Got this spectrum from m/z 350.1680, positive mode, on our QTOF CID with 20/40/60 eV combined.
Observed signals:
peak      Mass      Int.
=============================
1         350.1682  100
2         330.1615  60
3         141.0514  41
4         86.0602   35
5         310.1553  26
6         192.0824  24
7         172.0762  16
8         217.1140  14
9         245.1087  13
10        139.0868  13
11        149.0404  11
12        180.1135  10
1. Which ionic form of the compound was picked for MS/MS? [M+H]+
2. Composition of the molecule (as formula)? C18H21F2N3O2
3. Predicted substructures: amide; benzene ring; morpholine; pyrazole
4. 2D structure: Cc1n[nH]c(C)c1C1COCCN1C(=O)Cc1cccc(C(F)F)c1
